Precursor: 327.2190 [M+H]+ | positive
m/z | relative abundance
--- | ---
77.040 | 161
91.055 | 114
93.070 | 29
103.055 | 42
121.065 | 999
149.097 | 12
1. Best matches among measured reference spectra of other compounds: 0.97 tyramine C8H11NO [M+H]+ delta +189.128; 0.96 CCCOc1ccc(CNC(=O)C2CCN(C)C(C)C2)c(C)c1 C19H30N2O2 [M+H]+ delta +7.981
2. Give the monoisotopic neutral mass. 326.2107
3. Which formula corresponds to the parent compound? C19H26N4O
4. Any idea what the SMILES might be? CCOc1ccc(CN2CCN(c3nccnc3C)CC2)c(C)c1
5. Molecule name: 2-{4-[(4-ethoxy-2-methylphenyl)methyl]piperazin-1-yl}-3-methylpyrazine
6. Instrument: Bruker timsTOF Pro 2
7. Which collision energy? 60 eV
8. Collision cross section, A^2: 183.2
